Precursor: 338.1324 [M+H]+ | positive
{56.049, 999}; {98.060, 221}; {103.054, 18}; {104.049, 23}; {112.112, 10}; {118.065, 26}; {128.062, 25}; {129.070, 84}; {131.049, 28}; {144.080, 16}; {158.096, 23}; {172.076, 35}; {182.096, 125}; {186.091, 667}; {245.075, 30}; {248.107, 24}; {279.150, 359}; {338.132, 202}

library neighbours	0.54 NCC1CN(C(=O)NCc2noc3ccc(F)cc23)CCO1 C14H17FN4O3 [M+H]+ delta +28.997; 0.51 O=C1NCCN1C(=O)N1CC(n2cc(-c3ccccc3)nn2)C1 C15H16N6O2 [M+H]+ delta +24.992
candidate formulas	C19H19N3OS (+0.7 ppm), C11H20F5N3OS (+1.2 ppm), C11H23F3NO5P (-4.4 ppm); 30 CHNOPSFCl formulas within 5 ppm
formula	C19H19N3OS
smiles	CC1=C(C(=O)Nc2ccccc2)C(c2ccccc2)NC(=S)N1C
instrument	Orbitrap ID-X
collision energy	NCE 20/30/60 merged
